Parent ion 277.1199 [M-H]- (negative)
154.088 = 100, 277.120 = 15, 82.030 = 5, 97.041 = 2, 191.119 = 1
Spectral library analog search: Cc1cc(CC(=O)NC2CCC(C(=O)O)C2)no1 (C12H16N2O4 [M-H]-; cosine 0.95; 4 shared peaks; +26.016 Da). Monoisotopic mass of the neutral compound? 278.1267. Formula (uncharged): C14H18N2O4. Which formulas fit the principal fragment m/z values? 154.088 C8H12NO2-, 82.030 C4H4NO-. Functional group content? carboxylic acid; amide; piperidine. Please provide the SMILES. Cc1cc(CC(=O)N2CCC3(CC2)CC3C(=O)O)no1. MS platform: Bruker timsTOF Pro 2. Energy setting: 20/40/60 eV combined. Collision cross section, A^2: 167.2.
